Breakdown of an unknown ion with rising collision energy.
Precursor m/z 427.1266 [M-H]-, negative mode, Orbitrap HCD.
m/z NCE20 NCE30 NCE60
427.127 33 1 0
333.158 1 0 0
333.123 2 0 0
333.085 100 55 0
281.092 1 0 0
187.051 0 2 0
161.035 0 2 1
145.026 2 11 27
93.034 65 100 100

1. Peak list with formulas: 93.034 C6H5O-
2. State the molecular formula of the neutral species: C23H19F3N2O3
3. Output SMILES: c1(C(=O)Nc2ccccc2C(=O)NCCOc2ccccc2)ccccc1C(F)(F)F
